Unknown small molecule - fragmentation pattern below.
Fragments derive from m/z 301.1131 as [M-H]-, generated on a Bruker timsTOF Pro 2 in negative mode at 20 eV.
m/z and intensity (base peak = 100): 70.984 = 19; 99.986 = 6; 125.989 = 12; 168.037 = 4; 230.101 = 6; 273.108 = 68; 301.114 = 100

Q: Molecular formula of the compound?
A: C15H18N4OS
Q: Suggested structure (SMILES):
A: CC1(C)CC(c2ccccc2)N(C(=O)Nc2cnns2)C1
Q: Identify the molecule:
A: 4,4-dimethyl-2-phenyl-N-(1,2,3-thiadiazol-5-yl)pyrrolidine-1-carboxamide
